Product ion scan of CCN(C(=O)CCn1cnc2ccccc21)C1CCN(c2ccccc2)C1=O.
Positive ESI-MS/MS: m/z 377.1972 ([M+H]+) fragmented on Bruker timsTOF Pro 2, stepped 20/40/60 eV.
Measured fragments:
72.081 6
106.066 14
119.061 8
160.076 13
201.139 9
203.118 13
259.145 27
377.198 100
Collision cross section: 183.5
